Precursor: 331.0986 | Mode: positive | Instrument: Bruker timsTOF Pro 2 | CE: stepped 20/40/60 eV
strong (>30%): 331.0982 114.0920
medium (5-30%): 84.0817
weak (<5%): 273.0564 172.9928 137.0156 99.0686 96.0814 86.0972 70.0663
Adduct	[M+H]+
Formula	C15H20Cl2N2O2
Smiles	C(C(=O)NCCc1ccc(Cl)cc1Cl)N1CCOC(C)C1
Name	N-[2-(2,4-dichlorophenyl)ethyl]-2-(2-methylmorpholin-4-yl)acetamide
